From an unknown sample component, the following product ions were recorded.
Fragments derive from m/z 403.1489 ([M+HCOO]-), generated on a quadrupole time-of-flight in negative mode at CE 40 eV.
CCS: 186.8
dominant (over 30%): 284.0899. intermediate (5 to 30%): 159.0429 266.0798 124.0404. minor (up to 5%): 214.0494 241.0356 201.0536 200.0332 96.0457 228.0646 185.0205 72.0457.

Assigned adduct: [M+HCOO]-. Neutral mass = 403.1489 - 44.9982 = 358.1507 Da.
Formula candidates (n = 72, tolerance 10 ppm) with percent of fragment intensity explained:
C17H21F3N2O3 +0.8 ppm, 100%
C15H18N8O3 +1.4 ppm, 100%
C15H26N4O2S2 +2.7 ppm, 100%
C20H20F2N2O2 +3.9 ppm, 100%
Spectrum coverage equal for C17H21F3N2O3 and C15H18N8O3. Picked C17H21F3N2O3, +0.8 ppm, RDBE 7.
Assigned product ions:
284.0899 C14H13F3NO2-, loss of C4H9NO3
266.0798 C14H11F3NO-, loss of C4H11NO4
214.0494 C10H7F3NO-, loss of C8H15NO4
201.0536 C10H8F3O-, loss of C8H14N2O4
159.0429 C8H6F3-, loss of C10H16N2O5
124.0404 C6H6NO2-, loss of C12H16F3NO3
We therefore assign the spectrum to CNC(=O)CC1(O)CCCN(C(=O)c2ccc(C(F)(F)F)cc2C)C1, a compound of formula C17H21F3N2O3.
Stereochemical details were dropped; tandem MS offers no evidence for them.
